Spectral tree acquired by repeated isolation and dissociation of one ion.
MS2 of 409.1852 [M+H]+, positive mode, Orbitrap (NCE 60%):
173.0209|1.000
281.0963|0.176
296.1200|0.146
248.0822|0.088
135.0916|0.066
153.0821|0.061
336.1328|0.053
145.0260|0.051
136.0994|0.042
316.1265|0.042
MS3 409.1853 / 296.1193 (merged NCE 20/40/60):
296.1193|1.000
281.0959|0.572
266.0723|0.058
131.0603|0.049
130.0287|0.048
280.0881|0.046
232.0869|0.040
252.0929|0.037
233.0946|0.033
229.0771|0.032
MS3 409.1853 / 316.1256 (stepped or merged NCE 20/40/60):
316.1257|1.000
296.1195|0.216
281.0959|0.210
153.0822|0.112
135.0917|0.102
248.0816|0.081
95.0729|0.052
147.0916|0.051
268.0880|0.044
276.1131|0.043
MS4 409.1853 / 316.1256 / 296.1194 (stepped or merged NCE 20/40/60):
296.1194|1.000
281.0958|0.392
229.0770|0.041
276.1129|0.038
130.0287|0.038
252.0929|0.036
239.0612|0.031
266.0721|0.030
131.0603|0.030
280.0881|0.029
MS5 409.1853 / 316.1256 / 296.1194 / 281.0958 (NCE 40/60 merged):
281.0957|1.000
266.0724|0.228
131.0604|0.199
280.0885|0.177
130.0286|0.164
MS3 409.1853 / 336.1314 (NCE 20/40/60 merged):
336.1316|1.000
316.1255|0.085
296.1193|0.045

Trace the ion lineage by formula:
C20H24F3N4O2+, minus C3H9F2NO gives C17H15FN3O+
C20H24F3N4O2+, minus C3H8FNO gives C17H16F2N3O+, minus FH gives C17H15FN3O+, minus CH3 gives C16H12FN3O+
C20H24F3N4O2+, minus C3H7NO gives C17H17F3N3O+
FORMULA: C20H23F3N4O2
SMILES: CCC(=O)NCc1nc2c(n1CC)CN(C(=O)c1ccccc1C(F)(F)F)CC2
